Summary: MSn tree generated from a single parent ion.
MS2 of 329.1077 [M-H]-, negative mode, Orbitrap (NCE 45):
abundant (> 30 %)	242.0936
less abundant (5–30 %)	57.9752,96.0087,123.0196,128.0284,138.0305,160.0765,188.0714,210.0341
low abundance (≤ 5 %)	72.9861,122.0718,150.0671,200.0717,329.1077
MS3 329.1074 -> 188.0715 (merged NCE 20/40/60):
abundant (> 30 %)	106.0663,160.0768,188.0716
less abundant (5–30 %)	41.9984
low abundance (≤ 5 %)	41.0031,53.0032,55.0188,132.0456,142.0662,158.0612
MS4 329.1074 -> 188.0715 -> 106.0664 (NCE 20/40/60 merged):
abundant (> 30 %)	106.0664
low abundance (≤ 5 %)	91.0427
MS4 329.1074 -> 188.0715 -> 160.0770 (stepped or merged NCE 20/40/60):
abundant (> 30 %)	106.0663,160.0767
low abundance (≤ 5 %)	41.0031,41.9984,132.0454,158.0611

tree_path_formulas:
C16H17N4O2S- -(C5H7N3S)-> C11H10NO2- -(C4H2O2)-> C7H8N-
C16H17N4O2S- -(C5H7N3S)-> C11H10NO2- -(CO)-> C10H10NO-
Formula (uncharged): C16H18N4O2S
Report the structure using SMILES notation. CCc1nnc(NC(=O)C2CC(=O)N(c3cccc(C)c3)C2)s1
